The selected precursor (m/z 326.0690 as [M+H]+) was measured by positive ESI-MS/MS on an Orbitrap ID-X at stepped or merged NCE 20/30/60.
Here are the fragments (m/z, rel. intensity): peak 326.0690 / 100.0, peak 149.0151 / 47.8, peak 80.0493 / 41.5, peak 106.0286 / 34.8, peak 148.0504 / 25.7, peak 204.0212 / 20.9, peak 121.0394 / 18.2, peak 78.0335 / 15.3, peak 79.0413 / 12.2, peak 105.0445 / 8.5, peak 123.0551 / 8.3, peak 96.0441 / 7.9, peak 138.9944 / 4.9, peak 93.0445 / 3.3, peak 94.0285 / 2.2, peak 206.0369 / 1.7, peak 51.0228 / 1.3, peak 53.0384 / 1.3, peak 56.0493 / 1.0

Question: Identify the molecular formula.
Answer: C17H12ClN3O2
Question: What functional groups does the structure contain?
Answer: amide; benzene ring; pyridine; furan; aryl chloride
Question: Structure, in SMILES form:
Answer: O=C(NN=Cc1ccc(-c2ccc(Cl)cc2)o1)c1cccnc1
